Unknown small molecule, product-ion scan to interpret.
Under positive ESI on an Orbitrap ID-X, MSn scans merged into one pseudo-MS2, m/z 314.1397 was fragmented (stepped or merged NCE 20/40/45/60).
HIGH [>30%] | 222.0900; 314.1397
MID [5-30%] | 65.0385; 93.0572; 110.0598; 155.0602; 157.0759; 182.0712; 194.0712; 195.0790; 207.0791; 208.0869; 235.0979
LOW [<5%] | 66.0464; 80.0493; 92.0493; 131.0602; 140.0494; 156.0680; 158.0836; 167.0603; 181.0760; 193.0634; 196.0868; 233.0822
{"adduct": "[M+H]+", "formula": "C19H15N5", "smiles": "Cc1cc(NCc2ccccn2)n2c(nc3ccccc32)c1C#N"}
